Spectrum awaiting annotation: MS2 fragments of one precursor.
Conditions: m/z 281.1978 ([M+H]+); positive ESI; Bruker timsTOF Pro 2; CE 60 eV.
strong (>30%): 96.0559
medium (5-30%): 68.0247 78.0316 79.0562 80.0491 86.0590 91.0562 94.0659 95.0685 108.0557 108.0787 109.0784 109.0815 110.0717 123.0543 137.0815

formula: C14H24N4O2
smiles: COCC(O)CN1CCc2nnn(C3CC(C)C3)c2C1
